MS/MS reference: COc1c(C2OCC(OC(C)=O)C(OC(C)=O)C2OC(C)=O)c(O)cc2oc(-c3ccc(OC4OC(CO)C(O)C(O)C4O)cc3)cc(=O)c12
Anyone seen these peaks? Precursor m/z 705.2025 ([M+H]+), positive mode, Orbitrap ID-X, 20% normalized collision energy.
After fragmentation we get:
{[705.2033, 67%](C33H37O17+) [645.1823, 27%](C31H33O15+) [543.1508, 63%](C27H27O12+) [525.1399, 74%](C27H25O11+) [483.1295, 18%](C25H23O10+) [381.0981, 18%](C21H17O7+) [363.0871, 80%](C21H15O6+) [259.0817, 42%](C11H15O7+) [199.0604, 30%](C9H11O5+) [157.0496, 33%](C7H9O4+) [139.0391, 100%](C7H7O3+) [97.0283, 32%](C5H5O2+)}
